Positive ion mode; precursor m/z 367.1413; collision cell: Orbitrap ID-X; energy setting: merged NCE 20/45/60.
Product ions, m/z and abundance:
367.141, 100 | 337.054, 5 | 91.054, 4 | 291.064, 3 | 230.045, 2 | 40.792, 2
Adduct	[M+Na]+
Formula	C22H20N2O2
Smiles	CN(C(=O)c1ccccc1)c1ccccc1C(=O)NCc1ccccc1
